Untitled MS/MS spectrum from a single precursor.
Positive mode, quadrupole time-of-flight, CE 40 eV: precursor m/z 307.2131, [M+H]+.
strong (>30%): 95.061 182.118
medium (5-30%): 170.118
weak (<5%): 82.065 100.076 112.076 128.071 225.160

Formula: C16H26N4O2
Smiles: C=CCCOCC(=O)N1CCCN(Cc2nccn2C)CC1
